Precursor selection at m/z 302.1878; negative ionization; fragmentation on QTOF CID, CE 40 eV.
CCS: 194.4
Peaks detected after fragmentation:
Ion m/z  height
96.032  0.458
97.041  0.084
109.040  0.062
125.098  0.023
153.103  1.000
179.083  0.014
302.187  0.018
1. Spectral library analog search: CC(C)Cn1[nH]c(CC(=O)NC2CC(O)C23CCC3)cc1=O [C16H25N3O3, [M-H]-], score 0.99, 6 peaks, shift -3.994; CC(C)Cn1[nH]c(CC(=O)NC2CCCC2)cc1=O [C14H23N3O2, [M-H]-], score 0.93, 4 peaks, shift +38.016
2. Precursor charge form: [M-H]-
3. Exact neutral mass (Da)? 303.1947
4. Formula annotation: C17H25N3O2
5. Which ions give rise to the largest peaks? 153.103 C8H13N2O-; 109.040 C5H5N2O-; 97.041 C4H5N2O-; 96.032 C4H4N2O-
6. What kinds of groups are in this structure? amide, pyrazole
7. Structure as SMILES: CC(C)Cn1[nH]c(CC(=O)NC2C3C4CCC(C4)C23)cc1=O
8. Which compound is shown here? 2-[1-(2-methylpropyl)-5-oxo-2,5-dihydro-1H-pyrazol-3-yl]-N-{tricyclo[3.2.1.0,2,4]octan-3-yl}acetamide
